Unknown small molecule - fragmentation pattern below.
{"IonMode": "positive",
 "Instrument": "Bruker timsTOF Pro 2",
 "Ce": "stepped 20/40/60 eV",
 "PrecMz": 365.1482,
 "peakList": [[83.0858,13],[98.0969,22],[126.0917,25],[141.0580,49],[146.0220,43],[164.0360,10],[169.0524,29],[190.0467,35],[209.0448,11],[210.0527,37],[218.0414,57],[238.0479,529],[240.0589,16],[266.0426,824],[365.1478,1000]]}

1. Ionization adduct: [M+H]+
2. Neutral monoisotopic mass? 364.1399
3. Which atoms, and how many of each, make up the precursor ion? C19H20F3N2O2+
4. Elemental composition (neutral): C19H19F3N2O2
5. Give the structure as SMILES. O=C(c1ccc(Oc2ccc(C(F)(F)F)cn2)cc1)N1CCCCCC1
